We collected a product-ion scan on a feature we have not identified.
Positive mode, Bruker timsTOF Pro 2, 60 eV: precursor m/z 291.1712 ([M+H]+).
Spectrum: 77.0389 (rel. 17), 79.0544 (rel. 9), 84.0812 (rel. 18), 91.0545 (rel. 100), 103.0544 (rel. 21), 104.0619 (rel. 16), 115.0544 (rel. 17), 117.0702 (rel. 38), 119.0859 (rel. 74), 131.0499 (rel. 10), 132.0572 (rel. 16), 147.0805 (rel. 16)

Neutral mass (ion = [M+H]+): 291.1712 - 1.0073 = 290.1639 Da.
Neutral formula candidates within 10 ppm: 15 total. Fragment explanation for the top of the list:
C16H22N2O3 +3.0 ppm, 100%
C14H19FN6 -5.5 ppm, 88%
C9H19FN8O2 +8.4 ppm, 76%
m/z 131.0499 -> C9H7O+ (from C16H22N2O3); no match within C14H19FN6.
Note: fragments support C16H22N2O3 best. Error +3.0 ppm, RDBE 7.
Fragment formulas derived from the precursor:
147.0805 C10H11O+, loss of C6H12N2O2
119.0859 C9H11+, loss of C7H12N2O3
117.0702 C9H9+, loss of C7H14N2O3
115.0544 C9H7+, loss of C7H16N2O3
104.0619 C8H8+, loss of C8H15N2O3
103.0544 C8H7+, loss of C8H16N2O3
91.0545 C7H7+, loss of C9H16N2O3; benzyl/tropylium
84.0812 C5H10N+, loss of C11H13NO3
77.0389 C6H5+, loss of C10H18N2O3; phenyl
Substructures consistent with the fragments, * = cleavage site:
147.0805 *C1CCOc2c(C)cccc21
91.0545 *c1cccc(C)c1*
84.0812 *CC1CCCN1*
Confirmed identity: (2S)-2-(hydroxymethyl)-N-[(4S)-8-methyl-3,4-dihydro-2H-1-benzopyran-4-yl]pyrrolidine-1-carboxamide, C16H22N2O3, Cc1cccc2c1OCCC2NC(=O)N1CCCC1CO
